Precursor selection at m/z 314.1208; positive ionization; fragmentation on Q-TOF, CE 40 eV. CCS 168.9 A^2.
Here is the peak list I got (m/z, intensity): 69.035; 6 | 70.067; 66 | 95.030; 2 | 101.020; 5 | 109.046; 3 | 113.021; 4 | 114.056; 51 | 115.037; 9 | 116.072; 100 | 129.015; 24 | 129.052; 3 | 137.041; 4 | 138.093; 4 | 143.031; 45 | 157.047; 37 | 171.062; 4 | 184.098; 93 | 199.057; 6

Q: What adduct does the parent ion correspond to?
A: [M+H]+
Q: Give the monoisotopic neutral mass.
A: 313.1126
Q: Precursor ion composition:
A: C15H18F2NO4+
Q: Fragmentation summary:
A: 116.072 C5H10NO2+; 114.056 C5H8NO2+; 70.067 C4H8N+
Q: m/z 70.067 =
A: C4H8N+
Q: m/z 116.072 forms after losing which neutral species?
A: C10H8F2O2
Q: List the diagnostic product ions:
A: 70.067 = pyrrolinium (proline/pyrrolidine immonium)
Q: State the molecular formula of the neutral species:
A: C15H17F2NO4
Q: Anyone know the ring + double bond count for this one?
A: 7
Q: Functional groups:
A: carboxylic acid; amide; benzene ring; pyrrolidine; aryl fluoride
Q: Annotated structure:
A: O=C(O)C1CCCN1C(=O)CCCOc1ccc(F)cc1F
Q: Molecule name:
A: (2R)-1-[4-(2,4-difluorophenoxy)butanoyl]pyrrolidine-2-carboxylic acid
